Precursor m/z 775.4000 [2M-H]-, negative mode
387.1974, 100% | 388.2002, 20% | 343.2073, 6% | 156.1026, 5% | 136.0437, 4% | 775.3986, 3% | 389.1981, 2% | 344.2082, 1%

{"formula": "C18H32N2O5S", "fragments": "156.1026 C8H14NO2-, 136.0437 C4H10NO2S-", "smiles": "C1CC(C(=O)NC2(C(=O)O)CCC(C)CC2)CCN1S(=O)(=O)CCCC", "instrument": "Bruker timsTOF Pro 2", "collision_energy": "20/40/60 eV combined", "ccs": "279.3"}
